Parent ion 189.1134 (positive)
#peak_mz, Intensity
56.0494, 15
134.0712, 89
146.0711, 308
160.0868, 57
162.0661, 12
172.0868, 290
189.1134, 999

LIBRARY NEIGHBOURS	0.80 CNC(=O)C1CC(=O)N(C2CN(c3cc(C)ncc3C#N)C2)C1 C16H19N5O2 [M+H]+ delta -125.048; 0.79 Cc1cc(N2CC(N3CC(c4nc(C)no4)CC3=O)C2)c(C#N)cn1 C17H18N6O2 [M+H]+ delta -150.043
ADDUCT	[M+H]+
FORMULA	C10H12N4
GROUPS	primary amine, benzene ring, imidazole
SMILES	c1ccc2nc(N3CC(N)C3)[nH]c2c1
INSTRUMENT	Orbitrap ID-X
COLLISION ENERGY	NCE 20
